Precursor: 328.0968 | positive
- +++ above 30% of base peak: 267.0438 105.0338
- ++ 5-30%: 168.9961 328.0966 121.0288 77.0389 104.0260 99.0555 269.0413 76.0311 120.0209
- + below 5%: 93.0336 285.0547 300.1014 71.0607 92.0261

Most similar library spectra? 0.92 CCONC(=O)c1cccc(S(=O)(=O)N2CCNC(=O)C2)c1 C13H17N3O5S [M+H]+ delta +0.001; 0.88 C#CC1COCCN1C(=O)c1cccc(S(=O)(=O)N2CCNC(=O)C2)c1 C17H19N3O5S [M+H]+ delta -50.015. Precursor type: [M+H]+. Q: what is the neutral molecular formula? C13H17N3O5S. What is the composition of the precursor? C13H18N3O5S+. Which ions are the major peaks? 267.0438 C11H11N2O4S+, 168.9961 C7H5O3S+, 105.0338 C7H5O+, 99.0555 C4H7N2O+, 77.0389 C6H5+. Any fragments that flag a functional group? 105.0338 = benzoyl, 77.0389 = phenyl. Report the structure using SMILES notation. c1c(C(=O)N(C)OC)cccc1S(=O)(=O)N1CCNC(=O)C1. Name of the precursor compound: N-methoxy-N-methyl-3-[(3-oxopiperazin-1-yl)sulfonyl]benzamide. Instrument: Bruker timsTOF Pro 2. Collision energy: stepped 20/40/60 eV. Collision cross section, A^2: 166.8.
